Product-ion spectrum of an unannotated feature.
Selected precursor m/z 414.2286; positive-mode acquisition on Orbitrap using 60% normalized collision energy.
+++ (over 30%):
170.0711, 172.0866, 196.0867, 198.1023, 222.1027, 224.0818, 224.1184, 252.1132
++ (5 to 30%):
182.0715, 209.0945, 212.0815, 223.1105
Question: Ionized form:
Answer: [M+H]+
Question: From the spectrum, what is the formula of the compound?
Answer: C25H27N5O
Question: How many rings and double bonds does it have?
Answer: 15
Question: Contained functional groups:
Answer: amide; aniline nitrogen; benzene ring; piperazine; pyrrolidine
Question: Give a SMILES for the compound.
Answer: O=C(c1cccc(-c2nccnc2N2CCCC2)c1)N1CCN(c2ccccc2)CC1
Question: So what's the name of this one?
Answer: 2-[3-(4-PHENYLPIPERAZINE-1-CARBONYL)PHENYL]-3-(PYRROLIDIN-1-YL)PYRAZINE
